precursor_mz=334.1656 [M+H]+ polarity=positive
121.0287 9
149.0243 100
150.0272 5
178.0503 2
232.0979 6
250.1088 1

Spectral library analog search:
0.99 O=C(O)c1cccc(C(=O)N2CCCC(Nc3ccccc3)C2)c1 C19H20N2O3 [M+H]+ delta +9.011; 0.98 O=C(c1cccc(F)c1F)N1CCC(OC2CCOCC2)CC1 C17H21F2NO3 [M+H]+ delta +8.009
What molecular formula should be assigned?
C18H23NO5
Label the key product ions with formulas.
232.0979 C13H14NO3+; 149.0243 C8H5O3+; 121.0287 C7H5O2+
Can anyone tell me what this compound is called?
4-[4-(oxan-4-yloxy)piperidine-1-carbonyl]benzoic acid
Enter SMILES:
O=C(O)c1ccc(C(=O)N2CCC(OC3CCOCC3)CC2)cc1
Which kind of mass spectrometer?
Bruker timsTOF Pro 2
Collision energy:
40 eV
CCS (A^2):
187.9
